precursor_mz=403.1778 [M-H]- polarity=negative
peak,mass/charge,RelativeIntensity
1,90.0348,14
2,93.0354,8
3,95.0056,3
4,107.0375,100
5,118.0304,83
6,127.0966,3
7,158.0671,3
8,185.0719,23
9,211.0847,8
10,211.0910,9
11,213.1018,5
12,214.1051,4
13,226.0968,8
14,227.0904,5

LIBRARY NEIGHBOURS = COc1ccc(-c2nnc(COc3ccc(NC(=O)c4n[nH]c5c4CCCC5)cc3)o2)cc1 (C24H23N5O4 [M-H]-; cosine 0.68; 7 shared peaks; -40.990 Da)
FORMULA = C23H24N4O3
GROUPS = amide; urea; benzene ring; piperidine
SMILES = O=C(Nc1cccc(C(=O)N2CCCCC2c2nc3ccccc3o2)c1)NC1CC1
INSTRUMENT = Bruker timsTOF Pro 2
COLLISION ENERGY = 60 eV
CCS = 204.3
